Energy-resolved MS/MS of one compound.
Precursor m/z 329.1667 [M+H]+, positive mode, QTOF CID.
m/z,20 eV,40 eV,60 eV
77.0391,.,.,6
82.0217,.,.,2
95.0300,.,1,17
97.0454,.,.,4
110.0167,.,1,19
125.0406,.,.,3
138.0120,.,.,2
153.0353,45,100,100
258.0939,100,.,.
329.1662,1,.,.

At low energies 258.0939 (C15H13FNO2+) dominates the spectrum; 153.0353 (C8H6FO2+) does so at high energies.
fragments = 258.0939 C15H13FNO2+, 153.0353 C8H6FO2+, 110.0167 C6H3FO+, 95.0300 C6H4F+
formula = C19H21FN2O2
smiles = C1CCCN1Cc1ccc(NC(=O)c2ccc(OC)cc2F)cc1
